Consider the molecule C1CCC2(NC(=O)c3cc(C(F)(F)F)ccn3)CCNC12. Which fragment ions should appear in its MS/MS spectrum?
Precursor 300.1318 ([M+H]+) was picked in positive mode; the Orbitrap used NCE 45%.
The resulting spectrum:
```text
67.054  3 C5H7+
69.070  3 C5H9+
81.070  42 C6H9+
82.065  9 C5H8N+
93.070  11 C7H9+
108.081  2 C7H10N+
110.096  100 C7H12N+
164.032  6
191.043  14 C7H6F3N2O+
192.027  10
283.105  7 C14H14F3N2O+
300.132  8 C14H17F3N3O+
```
